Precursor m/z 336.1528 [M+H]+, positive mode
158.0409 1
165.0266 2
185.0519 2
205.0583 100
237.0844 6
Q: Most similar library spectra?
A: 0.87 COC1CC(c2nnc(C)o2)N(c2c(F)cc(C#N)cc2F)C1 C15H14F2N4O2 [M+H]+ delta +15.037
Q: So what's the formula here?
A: C17H19F2N3O2
Q: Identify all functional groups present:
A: amide; methoxy; aniline nitrogen; nitrile; benzene ring; pyrrolidine; aryl fluoride
Q: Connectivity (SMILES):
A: COC1CC(C(=O)N2CCCC2)N(c2c(F)cc(C#N)cc2F)C1
Q: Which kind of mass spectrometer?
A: Bruker timsTOF Pro 2
Q: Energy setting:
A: 40 eV
Q: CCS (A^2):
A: 174.1
